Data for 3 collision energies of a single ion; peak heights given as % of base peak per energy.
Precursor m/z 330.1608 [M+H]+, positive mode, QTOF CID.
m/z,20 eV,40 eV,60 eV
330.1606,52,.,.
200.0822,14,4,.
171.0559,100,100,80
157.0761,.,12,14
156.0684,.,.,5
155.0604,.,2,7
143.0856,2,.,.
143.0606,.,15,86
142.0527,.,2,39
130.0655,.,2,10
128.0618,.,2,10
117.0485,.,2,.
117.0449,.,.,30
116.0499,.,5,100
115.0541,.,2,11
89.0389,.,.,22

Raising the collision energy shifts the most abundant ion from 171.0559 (C10H7N2O+) to 116.0499 (C8H6N+).
1. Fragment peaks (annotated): 200.0822 C11H10N3O+, 171.0559 C10H7N2O+, 143.0606 C9H7N2+, 142.0527 C9H6N2+, 116.0499 C8H6N+, 115.0541 C9H7+, 89.0389 C7H5+
2. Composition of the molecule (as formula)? C21H19N3O
3. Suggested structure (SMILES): O=C(c1ccc(-n2cccn2)cc1)N1CC=C(c2ccccc2)CC1
